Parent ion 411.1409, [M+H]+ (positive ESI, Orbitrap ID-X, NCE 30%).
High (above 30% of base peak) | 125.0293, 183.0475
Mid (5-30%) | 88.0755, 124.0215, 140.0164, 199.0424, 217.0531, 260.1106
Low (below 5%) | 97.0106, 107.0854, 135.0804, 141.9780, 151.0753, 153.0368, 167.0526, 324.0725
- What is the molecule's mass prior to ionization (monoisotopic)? 410.1334
- Ion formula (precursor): C19H27N2O4S2+
- Dominant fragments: 199.0424 C9H11O3S+, 183.0475 C9H11O2S+, 125.0293 C6H7NS+
- Proposed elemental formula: C19H26N2O4S2
- Top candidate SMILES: O(C)c1cc(C)c(C)cc1S(=O)(=O)NCC(c1cccs1)N1CCOCC1
